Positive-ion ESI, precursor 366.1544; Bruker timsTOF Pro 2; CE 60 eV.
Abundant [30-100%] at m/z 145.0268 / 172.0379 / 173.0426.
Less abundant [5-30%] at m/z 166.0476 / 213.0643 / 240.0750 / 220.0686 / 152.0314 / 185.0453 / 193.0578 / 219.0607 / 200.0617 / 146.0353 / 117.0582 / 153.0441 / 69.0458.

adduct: [M+H]+
formula: C17H18F3N5O
groups: benzene ring, pyrazole, trifluoromethyl
name: N-[(3-butyl-1,2,4-oxadiazol-5-yl)methyl]-1-[3-(trifluoromethyl)phenyl]-1H-pyrazol-4-amine
smiles: CCCCc1noc(CNc2cnn(-c3cccc(C(F)(F)F)c3)c2)n1
